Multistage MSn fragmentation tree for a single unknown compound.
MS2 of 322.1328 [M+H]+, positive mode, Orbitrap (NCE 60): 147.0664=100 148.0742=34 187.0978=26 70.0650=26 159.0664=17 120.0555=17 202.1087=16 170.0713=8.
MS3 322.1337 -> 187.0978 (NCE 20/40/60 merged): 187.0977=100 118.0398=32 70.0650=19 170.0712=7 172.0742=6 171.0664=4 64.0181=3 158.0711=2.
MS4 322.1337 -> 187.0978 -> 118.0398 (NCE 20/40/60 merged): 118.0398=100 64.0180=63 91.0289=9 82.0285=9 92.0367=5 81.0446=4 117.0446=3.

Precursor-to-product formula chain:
C14H20N5O2S+ -(C4H9NO2S)-> C10H11N4+ -(C4H7N)-> C6H4N3+
Question: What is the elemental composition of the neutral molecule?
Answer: C14H19N5O2S
Question: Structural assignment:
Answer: CN(C1CCN(c2ncnc3[nH]ccc23)C1)S(=O)(=O)C1CC1
